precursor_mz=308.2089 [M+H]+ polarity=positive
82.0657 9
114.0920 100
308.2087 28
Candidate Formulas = C15H25N5O2 (+2.6 ppm), C13H30N3O3P (-2.8 ppm), C14H30ClN3O2 (-3.4 ppm), C12H29N5O2S (-8.4 ppm); 9 CHNOPSFCl formulas within 10 ppm
Formula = C15H25N5O2
Smiles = COC1CC(C(=O)N2CCN(c3cc(C)[nH]n3)CC2)N(C)C1
Instrument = Bruker timsTOF Pro 2
Collision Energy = 20 eV
Ccs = 177.2
